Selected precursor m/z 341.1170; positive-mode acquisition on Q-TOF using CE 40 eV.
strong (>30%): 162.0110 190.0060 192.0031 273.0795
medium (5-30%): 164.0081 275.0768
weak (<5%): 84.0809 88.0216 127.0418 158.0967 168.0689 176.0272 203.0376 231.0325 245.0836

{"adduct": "[M+H]+", "neutral_mass": "340.1091", "precursor_ion": "C18H18ClN4O+", "formula": "C18H17ClN4O", "rdbe": "12", "groups": "amide; benzene ring; pyridine; pyrrolidine; pyrazole; aryl chloride", "smiles": "c12cc(Cl)ccc1c(C(=O)N1CCCC1Cn1cccn1)ccn2"}
